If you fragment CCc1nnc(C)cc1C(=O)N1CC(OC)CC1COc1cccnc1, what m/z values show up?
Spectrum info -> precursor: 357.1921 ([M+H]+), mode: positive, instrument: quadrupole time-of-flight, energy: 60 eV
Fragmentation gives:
```text
mass:262.156 intensity:4
mass:190.098 intensity:2
mass:162.103 intensity:4
mass:149.072 intensity:5
mass:147.078 intensity:2
mass:145.076 intensity:5
mass:135.093 intensity:5
mass:133.076 intensity:4
mass:121.076 intensity:6
mass:119.073 intensity:3
mass:118.065 intensity:5
mass:93.071 intensity:18
mass:93.045 intensity:5
mass:91.055 intensity:57
mass:79.055 intensity:3
mass:77.039 intensity:100
```
Ion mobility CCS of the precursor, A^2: 180.4
